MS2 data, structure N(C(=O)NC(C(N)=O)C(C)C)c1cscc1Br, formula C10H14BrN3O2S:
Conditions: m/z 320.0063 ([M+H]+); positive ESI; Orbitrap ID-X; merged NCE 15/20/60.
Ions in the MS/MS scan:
302.9798 (181), 274.9847 (872), 177.9319 (44), 175.9163 (30), 175.0863 (28), 117.1017 (124), 99.0135 (114), 72.0804 (999), 57.0571 (39), 55.0540 (538)
